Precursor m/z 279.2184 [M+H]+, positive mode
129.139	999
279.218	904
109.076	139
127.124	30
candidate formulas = C15H26N4O (+1.7 ppm), C12H27FN4O2 (-2.4 ppm), C13H31N2O2P (-4.3 ppm), C14H31ClN2O (-4.9 ppm), C8H23FN10 (+7.2 ppm); 6 CHNOPSFCl formulas within 10 ppm
formula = C15H26N4O
fragments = 129.139 C7H17N2+, 109.076 C6H9N2+
groups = amide, tertiary amine, piperazine, pyrazole
smiles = CCC1CN(C)CCN1C(=O)CCc1cnn(C)c1C
instrument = Bruker timsTOF Pro 2
collision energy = 20 eV
ccs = 158.9
